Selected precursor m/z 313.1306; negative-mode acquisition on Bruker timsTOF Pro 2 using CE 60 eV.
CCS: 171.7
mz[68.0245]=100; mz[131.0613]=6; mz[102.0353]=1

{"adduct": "[M-H]-", "candidate_formulas": "C16H18N4O3 (0.0 ppm), C15H26Cl2F2 (-0.3 ppm), C14H20F2N4S (+0.6 ppm), C11H19ClN8O (+2.7 ppm), C16H18F4N2 (-8.7 ppm); 41 CHNOPSFCl formulas within 10 ppm", "formula": "C16H18N4O3", "fragments": "68.0245 C2H2N3-", "smiles": "CC1(C(=O)O)CCN(C(=O)c2ccccc2Cn2cncn2)C1"}
